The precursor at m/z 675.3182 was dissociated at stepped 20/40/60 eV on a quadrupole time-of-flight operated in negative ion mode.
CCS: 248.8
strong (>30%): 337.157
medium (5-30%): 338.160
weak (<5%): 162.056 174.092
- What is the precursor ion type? [2M-H]-
- What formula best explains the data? C20H22N2O3
- Precursor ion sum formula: C40H43N4O6-
- Total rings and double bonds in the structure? 11
- Compound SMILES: Cc1cccc(C(=O)N2CCN(C(=O)c3cccc(O)c3)CC2)c1C
